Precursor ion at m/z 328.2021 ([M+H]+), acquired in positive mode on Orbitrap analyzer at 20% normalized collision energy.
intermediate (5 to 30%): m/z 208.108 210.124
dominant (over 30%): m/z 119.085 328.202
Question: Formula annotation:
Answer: C19H25N3O2
Question: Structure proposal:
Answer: Cc1nc(C(=O)N2CCN(Cc3ccc(C)c(C)c3)CC2)c(C)o1
Question: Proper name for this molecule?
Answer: 1-(2,5-DIMETHYL-1,3-OXAZOLE-4-CARBONYL)-4-[(3,4-DIMETHYLPHENYL)METHYL]PIPERAZINE
